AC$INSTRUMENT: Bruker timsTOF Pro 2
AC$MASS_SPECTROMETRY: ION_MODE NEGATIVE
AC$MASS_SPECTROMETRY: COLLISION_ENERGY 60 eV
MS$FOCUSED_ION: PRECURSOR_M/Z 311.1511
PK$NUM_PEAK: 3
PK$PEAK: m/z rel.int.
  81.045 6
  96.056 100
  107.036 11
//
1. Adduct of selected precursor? [M-H]-
2. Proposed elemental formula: C17H20N4O2
3. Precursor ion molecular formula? C17H19N4O2-
4. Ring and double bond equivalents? 10
5. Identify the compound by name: 2-[(4-cyclopropyl-5-methyl-4H-1,2,4-triazol-3-yl)methyl]-1,2,3,4-tetrahydroisoquinoline-4-carboxylic acid
6. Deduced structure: Cc1nnc(CN2Cc3ccccc3C(C(=O)O)C2)n1C1CC1
